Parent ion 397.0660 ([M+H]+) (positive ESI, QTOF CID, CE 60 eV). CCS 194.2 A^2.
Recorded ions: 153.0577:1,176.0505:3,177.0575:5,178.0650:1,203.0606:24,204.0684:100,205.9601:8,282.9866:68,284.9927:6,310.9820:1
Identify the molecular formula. C19H17BrN4O
Report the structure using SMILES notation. NC1CCN(C(=O)c2cc(-c3cccnc3)nc3c(Br)cccc23)C1
Q: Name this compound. (3S)-1-[8-bromo-2-(pyridin-3-yl)quinoline-4-carbonyl]pyrrolidin-3-amine
